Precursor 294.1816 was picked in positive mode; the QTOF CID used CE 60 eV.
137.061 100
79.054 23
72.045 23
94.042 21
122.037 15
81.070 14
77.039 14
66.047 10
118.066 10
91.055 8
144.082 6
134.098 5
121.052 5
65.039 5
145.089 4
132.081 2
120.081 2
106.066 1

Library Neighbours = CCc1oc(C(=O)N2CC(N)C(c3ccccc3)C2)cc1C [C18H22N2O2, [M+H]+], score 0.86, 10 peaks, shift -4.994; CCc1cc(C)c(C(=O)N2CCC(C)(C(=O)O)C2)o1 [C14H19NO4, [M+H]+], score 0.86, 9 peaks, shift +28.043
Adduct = [M+H]+
Candidate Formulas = C15H23N3O3 (+1.3 ppm), C13H25F2N3S (+2.0 ppm), C12H24FN3O4 (-2.6 ppm), C13H20FN7 (-7.2 ppm); 13 CHNOPSFCl formulas within 10 ppm
Formula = C15H23N3O3
Smiles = CCc1cc(C)c(C(=O)N2CCN(C(=O)N(C)C)CC2)o1
